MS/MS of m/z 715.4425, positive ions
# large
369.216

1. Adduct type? [2M+Na]+
2. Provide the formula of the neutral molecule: C20H30N2O3
3. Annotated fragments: 369.216 C20H30N2NaO3+
4. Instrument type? Bruker timsTOF Pro 2
5. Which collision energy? stepped 20/40/60 eV
6. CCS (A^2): 269.9
